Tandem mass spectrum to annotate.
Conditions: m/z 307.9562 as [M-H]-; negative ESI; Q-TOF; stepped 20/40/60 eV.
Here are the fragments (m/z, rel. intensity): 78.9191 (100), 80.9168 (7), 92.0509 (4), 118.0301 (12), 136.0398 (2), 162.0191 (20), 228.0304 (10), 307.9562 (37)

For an [M-H]- ion, the uncharged species has mass 307.9562 + 1.0073 = 308.9635 Da.
The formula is C12H8BrNO4 (-0.6 ppm, RDBE 9).
Here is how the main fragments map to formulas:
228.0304 C12H6NO4-, loss of hydrogen bromide (BrH)
162.0191 C8H4NO3-, loss of C4H3BrO
118.0301 C7H4NO-, loss of C5H3BrO3
92.0509 C6H6N-, loss of C6HBrO4
78.9191 Br-, loss of C12H7NO4; bromide
Substructure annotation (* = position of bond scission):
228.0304 *c1ccc(C(=O)Nc2ccc(C(=O)O)cc2)o1
162.0191 *C(=O)Nc1ccc(C(=O)O)cc1
92.0509 *Nc1ccc(*)cc1
On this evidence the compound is 4-(5-bromofuran-2-amido)benzoic acid (C12H8BrNO4), SMILES O=C(O)c1ccc(NC(=O)c2ccc(Br)o2)cc1.
